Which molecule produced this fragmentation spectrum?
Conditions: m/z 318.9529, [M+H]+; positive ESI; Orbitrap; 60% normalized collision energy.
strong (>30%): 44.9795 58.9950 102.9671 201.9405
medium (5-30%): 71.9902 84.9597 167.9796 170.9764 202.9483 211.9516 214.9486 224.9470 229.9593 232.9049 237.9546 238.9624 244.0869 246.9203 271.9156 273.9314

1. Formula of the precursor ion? C11H9Cl2N2OS2+
2. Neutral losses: CH3NO (formamide (or NH3 + CO)) to 273.9314
3. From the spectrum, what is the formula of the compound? C11H8Cl2N2OS2
4. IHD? 8
5. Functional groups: amide, thioether, benzene ring, thiazole, aryl chloride
6. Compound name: 2-{[4-(2,4-dichlorophenyl)-1,3-thiazol-2-yl]sulfanyl}acetamide
7. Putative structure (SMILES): NC(=O)CSc1nc(-c2ccc(Cl)cc2Cl)cs1
